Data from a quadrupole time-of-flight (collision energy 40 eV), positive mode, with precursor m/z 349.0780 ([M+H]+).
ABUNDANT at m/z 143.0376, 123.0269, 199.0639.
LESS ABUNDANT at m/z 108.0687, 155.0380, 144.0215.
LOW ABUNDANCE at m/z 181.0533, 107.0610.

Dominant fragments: 199.0639 C9H12ClN2O+, 143.0376 C6H8ClN2+, 123.0269 C7H7S+. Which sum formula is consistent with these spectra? C17H17ClN2O2S. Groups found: amide, thioether, benzene ring, aryl chloride. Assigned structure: CCC(=O)Nc1ccc(Cl)c(NC(=O)CSc2ccccc2)c1.
